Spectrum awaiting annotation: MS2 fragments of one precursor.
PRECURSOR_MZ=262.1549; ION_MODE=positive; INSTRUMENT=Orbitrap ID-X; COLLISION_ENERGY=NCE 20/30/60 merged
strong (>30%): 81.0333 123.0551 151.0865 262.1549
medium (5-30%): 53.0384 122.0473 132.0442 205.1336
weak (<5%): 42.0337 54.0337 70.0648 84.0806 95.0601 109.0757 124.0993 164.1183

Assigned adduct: [M+H]+. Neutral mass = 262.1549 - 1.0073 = 261.1476 Da.
Candidate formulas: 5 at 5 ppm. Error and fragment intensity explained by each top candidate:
C14H19N3O2 -0.4 ppm, 100%
C9H20ClN7 +2.9 ppm, 43%
C7H19N9S -3.0 ppm, 14%
C11H20FN3O3 -4.8 ppm, 52%
C14H19N3O2 accounts for the largest share of fragment intensity and is selected (-0.4 ppm, RDBE 7).
Peak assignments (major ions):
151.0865 C8H11N2O+, loss of C6H9NO
132.0442 C8H6NO+, loss of C6H14N2O
123.0551 C6H7N2O+, loss of C8H13NO
81.0333 C5H5O+, loss of C9H15N3O
53.0384 C4H5+, loss of C10H15N3O2
Pieces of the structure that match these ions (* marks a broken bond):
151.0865 *C(=O)c1c(C)nn(CC)c1C
123.0551 *C(=O)c1c(C)nn(*)c1C
81.0333 *Cc1ccoc1
Annotation: CCn1nc(C)c(C(=O)N(C)Cc2ccoc2)c1C, C14H19N3O2
